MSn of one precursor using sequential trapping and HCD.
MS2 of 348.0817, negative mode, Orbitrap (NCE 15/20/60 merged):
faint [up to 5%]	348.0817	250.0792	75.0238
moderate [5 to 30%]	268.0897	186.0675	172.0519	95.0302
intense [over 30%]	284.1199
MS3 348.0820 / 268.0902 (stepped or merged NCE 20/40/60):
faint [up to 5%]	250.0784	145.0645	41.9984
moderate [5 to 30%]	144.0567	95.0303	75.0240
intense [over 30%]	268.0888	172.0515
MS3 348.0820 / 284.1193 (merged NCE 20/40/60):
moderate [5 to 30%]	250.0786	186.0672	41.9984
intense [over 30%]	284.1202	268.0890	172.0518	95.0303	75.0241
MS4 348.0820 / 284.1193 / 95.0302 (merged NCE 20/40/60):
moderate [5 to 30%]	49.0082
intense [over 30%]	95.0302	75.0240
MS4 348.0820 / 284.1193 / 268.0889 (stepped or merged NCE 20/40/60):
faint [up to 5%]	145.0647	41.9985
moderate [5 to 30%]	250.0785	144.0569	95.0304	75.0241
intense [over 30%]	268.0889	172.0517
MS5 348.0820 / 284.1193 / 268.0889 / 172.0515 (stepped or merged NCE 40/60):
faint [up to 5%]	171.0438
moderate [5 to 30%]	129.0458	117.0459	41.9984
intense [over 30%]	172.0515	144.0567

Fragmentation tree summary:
C16H15FN3O3S-, minus CH4O2S gives C15H11FN3O-
C16H15FN3O3S-, minus O2S gives C16H15FN3O-, minus C10H11N3O gives C6H4F-
C16H15FN3O3S-, minus O2S gives C16H15FN3O-, minus CH4 gives C15H11FN3O-
Identify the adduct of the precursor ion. [M-H]-. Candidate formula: C16H16FN3O3S. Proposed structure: Cc1cc2c(cc1NC(=O)c1cccc(F)c1)N(C)S(=O)(=O)N2C.
